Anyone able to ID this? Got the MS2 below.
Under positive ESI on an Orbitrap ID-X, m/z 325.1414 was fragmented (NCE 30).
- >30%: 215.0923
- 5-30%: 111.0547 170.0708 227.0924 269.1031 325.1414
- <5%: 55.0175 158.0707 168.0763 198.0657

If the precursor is [M+H]+, then M = 325.1414 - 1.0073 = 324.1341 Da.
Mass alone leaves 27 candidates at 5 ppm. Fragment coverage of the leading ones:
C13H25FN2O2S2 -0.1 ppm, 88%
C8H18ClFN10O +1.1 ppm, 100%
C16H16N6O2 +2.0 ppm, 100%
C11H17ClN10 +4.6 ppm, 88%
Parsimony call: C16H16N6O2 (+2.0 ppm, RDBE 12) beats C8H18ClFN10O, which covers the fragments equally but needs more heteroatom kinds.
Key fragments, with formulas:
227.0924 C12H11N4O+, loss of C4H6N2O
215.0923 C11H11N4O+, loss of C5H6N2O
170.0708 C10H8N3+, loss of C6H9N3O2
158.0707 C9H8N3+, loss of C7H9N3O2
111.0547 C5H7N2O+, loss of C11H10N4O
Bond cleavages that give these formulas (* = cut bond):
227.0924 *CN1CC(O)=C(c2nc3ccccc3[nH]2)C1=N
215.0923 *N1CC(O)=C(c2nc3ccccc3[nH]2)C1=N
111.0547 *CCc1nc(C)no1
Hence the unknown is Cc1noc(CCN2CC(O)=C(c3nc4ccccc4[nH]3)C2=N)n1, corresponding to C16H16N6O2.
